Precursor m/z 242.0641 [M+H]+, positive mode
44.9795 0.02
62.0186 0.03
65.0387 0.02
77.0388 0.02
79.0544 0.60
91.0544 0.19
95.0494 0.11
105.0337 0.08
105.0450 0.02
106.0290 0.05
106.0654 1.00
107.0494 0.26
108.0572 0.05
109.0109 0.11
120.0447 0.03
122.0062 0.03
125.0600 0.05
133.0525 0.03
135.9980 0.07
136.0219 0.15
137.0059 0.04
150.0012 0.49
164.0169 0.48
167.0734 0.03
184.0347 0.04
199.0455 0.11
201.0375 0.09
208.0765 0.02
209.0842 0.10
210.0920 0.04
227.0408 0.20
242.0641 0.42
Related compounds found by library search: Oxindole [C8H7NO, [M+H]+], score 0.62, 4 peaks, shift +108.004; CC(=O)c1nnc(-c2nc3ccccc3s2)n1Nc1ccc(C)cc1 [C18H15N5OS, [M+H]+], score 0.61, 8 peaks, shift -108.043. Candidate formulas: C6H13ClFN5S (+1.7 ppm), C11H12FNO2S (-1.9 ppm), C14H11NOS (+2.9 ppm), C9H6F3N5 (-2.9 ppm); 5 CHNOPSFCl formulas within 5 ppm. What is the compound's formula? C14H11NOS. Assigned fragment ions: 227.0408 C13H9NOS+, 199.0455 C12H9NS+, 150.0012 C7H4NOS+, 91.0544 C7H7+, 79.0544 C6H7+. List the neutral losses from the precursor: CH3 (a methyl radical) to 227.0408. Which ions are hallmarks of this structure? 77.0388 = phenyl. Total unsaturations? 10. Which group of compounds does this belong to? Organoheterocyclic compounds > Benzothiazoles. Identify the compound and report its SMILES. O=c1c2ccccc2sn1-c1ccc(C)cc1. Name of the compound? PBIT. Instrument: Orbitrap ID-X. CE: NCE 45%.
